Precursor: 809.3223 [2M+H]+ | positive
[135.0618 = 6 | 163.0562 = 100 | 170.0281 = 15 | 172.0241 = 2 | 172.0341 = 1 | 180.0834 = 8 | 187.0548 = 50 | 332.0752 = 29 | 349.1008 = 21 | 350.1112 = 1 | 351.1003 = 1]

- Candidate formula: C21H25FN2O3S
- Which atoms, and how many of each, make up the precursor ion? C42H51F2N4O6S2+
- Fragment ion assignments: 332.0752 C17H15FNO3S+
- Assigned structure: CC(C)(C)NS(=O)(=O)c1ccccc1CNC(=O)C1CC1c1ccc(F)cc1
- Instrument: Bruker timsTOF Pro 2
- CE: 60 eV
- CCS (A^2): 282.8
